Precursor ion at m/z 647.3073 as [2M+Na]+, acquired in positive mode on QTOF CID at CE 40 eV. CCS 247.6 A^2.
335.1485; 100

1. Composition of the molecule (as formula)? C17H20N4O2
